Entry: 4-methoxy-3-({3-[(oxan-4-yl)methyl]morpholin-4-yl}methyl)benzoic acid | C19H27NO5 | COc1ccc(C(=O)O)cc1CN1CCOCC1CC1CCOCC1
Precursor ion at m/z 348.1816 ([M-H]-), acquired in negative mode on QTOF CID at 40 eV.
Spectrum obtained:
- 30-100%: 106.043 [C7H6O-], 111.081 [C7H11O-], 148.077 [C9H10NO-], 348.181 [C19H26NO5-]
- 5-30%: 77.040 [C6H5-], 109.065 [C7H9O-], 146.060 [C9H8NO-], 304.191 [C18H26NO3-]
